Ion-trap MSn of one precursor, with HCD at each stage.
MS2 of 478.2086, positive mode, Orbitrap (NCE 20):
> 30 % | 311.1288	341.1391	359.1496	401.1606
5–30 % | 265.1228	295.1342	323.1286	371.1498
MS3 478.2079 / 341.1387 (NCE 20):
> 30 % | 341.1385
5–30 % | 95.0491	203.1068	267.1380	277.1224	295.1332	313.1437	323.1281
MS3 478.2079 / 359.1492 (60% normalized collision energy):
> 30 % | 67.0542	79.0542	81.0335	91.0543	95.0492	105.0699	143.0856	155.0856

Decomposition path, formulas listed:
C24H32NO9+, minus C4H11NO4 gives C20H21O5+
C24H32NO9+, minus C4H9NO3 gives C20H23O6+
{"adduct": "[M+NH4]+", "formula": "C24H28O9", "class": "Lipids and lipid-like molecules > Prenol lipids > Terpene lactones", "np_class": "Terpenoids > Diterpenoids > Colensane and Clerodane diterpenoids", "name": "Teucryeminone", "smiles": "CC(=O)OCC12C(=O)CC(C)C3(CC(c4ccoc4)OC3=O)C1CCC(OC(C)=O)C21CO1"}
